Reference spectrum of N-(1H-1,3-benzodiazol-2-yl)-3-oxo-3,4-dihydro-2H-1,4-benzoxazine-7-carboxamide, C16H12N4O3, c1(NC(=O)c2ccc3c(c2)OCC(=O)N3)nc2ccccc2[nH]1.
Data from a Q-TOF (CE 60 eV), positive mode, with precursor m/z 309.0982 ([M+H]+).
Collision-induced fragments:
- intense, >30%: 92.051 [C6H6N+] 106.030 [C6H4NO+] 120.045 [C7H6NO+] 134.072 [C7H8N3+] 148.040 [C8H6NO2+] 176.036 [C9H6NO3+]
- moderate, 5-30%: 77.040 [C6H5+] 78.035 [C5H4N+] 93.034 [C6H5O+] 105.034 [C7H5O+]
- faint, <5%: 65.040 [C5H5+] 102.034 [C7H4N+] 119.037 160.053
